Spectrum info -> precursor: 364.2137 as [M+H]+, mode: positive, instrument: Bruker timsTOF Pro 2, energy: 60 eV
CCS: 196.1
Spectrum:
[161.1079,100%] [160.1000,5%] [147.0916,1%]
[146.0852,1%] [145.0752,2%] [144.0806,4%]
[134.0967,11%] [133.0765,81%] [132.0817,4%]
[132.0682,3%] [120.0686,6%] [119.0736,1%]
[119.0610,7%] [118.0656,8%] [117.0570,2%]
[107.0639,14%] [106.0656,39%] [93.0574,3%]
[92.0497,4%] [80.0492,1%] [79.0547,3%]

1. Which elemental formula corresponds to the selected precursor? C21H26N5O+
2. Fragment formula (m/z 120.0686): C7H8N2+
3. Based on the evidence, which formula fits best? C21H25N5O
4. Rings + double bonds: 12
5. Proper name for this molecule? 2-[3-phenyl-5-({[6-(pyrrolidin-1-yl)pyridin-3-yl]methyl}amino)-1H-pyrazol-1-yl]ethan-1-ol
6. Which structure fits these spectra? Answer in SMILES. OCCn1nc(-c2ccccc2)cc1NCc1ccc(N2CCCC2)nc1
